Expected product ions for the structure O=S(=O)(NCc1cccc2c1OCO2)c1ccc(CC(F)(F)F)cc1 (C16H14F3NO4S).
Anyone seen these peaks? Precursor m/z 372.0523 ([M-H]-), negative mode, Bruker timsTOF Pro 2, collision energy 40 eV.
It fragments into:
mass	91.019	121.029	139.036	159.043	182.992	202.999	223.005	372.053
INTENSITY	61	66	18	100	35	56	80	45
